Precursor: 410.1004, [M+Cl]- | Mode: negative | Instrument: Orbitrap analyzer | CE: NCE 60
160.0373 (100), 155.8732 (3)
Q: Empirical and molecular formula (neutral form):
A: C18H16F3N5O
Q: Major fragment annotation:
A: 160.0373 C7H5F3N-
Q: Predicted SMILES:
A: Cn1nc(-c2cccnc2)cc1CNC(=O)Nc1ccc(C(F)(F)F)cc1
